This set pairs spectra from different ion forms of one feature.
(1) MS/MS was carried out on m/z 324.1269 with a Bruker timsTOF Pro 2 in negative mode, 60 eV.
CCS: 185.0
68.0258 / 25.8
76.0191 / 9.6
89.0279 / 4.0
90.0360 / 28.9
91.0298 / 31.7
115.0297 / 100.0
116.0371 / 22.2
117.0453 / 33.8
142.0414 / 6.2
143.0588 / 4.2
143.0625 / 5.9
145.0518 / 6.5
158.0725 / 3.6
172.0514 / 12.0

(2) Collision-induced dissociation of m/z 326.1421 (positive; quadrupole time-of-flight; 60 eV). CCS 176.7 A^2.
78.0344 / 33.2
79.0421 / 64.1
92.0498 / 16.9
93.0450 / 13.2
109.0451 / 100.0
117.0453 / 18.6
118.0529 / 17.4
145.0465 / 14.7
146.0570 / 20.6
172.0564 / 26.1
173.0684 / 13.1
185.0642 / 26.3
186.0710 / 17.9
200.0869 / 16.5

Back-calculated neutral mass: 325.1342 from 324.1269 as [M-H]-, 325.1348 from 326.1421 as [M+H]+.
Formula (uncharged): C17H16FN5O. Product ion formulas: from the [M-H]- precursor, 117.0453 C7H5N2-, 115.0297 C7H3N2-, 91.0298 C5H3N2-, 76.0191 C5H2N-, 68.0258 C2H2N3-. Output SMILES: O=C(NCCCc1cccc(F)c1)c1cncc(-n2ccnn2)c1.
